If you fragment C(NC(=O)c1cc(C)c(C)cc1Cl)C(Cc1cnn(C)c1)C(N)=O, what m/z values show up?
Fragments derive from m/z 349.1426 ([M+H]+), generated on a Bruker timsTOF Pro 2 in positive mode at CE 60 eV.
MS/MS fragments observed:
data = [(167.027, 100, "C9H8ClO+"), (139.032, 63, "C8H8Cl+"), (137.072, 2), (121.077, 4, "C7H9N2+"), (105.046, 3), (103.055, 45, "C8H7+"), (102.047, 2, "C8H6+"), (95.061, 34, "C5H7N2+"), (94.066, 4, "C6H8N+"), (80.051, 3, "C5H6N+"), (77.040, 16, "C6H5+")]
